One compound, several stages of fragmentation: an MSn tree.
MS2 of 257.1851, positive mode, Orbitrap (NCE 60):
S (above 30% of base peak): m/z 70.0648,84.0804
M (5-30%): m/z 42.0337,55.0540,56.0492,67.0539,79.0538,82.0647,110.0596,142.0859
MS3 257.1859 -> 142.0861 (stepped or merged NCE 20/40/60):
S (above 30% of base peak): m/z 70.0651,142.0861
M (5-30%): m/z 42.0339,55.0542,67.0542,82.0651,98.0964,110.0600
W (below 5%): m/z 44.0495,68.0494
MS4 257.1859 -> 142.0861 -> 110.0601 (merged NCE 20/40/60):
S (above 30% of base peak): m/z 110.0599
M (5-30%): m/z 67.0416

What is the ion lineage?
C13H25N2O3+ -(C6H13NO)-> C7H12NO2+ -(CH4O)-> C6H8NO+
Adduct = [M+H]+
Formula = C13H24N2O3
Smiles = COC1CCCN(C(=O)NCCC2(O)CCC2)C1
